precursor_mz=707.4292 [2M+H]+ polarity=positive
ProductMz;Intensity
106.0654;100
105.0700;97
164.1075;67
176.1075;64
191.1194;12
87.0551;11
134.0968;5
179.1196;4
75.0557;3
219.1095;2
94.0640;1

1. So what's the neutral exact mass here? 353.2103
2. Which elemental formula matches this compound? C21H27N3O2
3. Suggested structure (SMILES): CC(C)C(=O)Nc1ccc(CNC(=O)N(C)C(C)c2ccccc2)cc1
4. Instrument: Bruker timsTOF Pro 2
5. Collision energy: 60 eV
6. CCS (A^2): 270.6
